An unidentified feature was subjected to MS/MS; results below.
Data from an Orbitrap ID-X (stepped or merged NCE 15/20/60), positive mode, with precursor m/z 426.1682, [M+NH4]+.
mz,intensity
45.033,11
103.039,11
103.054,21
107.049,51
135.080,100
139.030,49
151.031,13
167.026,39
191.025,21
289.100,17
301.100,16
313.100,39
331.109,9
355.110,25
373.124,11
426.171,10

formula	C21H25ClO6
class	Organooxygen compounds / Carbohydrates and carbohydrate conjugates
smiles	CCOc1ccc(Cc2cc(C3OC(CO)C(O)C(O)C3O)ccc2Cl)cc1
name	Dapagliflozin
